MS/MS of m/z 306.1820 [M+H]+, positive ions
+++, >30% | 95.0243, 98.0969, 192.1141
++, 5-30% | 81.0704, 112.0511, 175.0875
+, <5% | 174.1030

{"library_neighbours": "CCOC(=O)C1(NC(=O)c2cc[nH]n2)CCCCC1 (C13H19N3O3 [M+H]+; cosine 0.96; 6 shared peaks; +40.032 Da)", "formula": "C16H23N3O3", "smiles": "O=C(NC1(C(=O)O)CCCCC1)c1ccnn1CC1CCC1", "name": "1-[1-(cyclobutylmethyl)-1H-pyrazole-5-amido]cyclohexane-1-carboxylic acid", "instrument": "Bruker timsTOF Pro 2", "collision_energy": "40 eV", "ccs": "176.6"}
